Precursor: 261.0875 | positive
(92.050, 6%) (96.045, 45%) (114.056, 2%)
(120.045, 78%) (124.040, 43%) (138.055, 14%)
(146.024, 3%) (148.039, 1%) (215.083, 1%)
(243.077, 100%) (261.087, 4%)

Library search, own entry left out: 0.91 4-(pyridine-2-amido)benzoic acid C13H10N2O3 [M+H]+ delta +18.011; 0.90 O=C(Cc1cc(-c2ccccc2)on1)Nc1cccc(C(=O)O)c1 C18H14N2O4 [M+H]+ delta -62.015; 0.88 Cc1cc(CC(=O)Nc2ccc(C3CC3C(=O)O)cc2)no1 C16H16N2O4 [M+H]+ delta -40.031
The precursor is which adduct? [M+H]+
Neutral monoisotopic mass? 260.0797
Which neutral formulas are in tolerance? C6H18ClN4O3P (-1.1 ppm), C13H12N2O4 (+2.0 ppm), C11H14F2N2OS (+2.8 ppm), C13H15ClF2O (+8.7 ppm); 28 CHNOPSFCl formulas within 10 ppm
Suggest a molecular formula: C13H12N2O4
Structure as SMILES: Cc1cc(CC(=O)Nc2cccc(C(=O)O)c2)no1
Instrument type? Bruker timsTOF Pro 2
Energy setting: 20 eV
Collision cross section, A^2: 161.0
